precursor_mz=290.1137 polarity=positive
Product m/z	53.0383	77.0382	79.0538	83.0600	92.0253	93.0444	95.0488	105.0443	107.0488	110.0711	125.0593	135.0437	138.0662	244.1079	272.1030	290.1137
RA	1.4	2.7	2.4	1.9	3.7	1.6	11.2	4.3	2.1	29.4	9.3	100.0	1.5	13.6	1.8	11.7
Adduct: [M+H]+
Candidate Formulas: C14H15N3O4 (+0.6 ppm), C7H21ClN5O3P (-2.2 ppm), C10H19F3NO3P (+3.3 ppm), C9H16ClN7O2 (+3.5 ppm); 15 CHNOPSFCl formulas within 5 ppm
Formula: C14H15N3O4
Neutral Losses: CH2O2 (formic acid (or H2O + CO)) to 244.1079
Class: Organic acids and derivatives > Carboxylic acids and derivatives > Amino acids, peptides, and analogues
Smiles: COc1ccc(C(=O)NC(Cc2cnc[nH]2)C(=O)O)cc1
Instrument: Orbitrap ID-X
Collision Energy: stepped or merged NCE 20/30/60
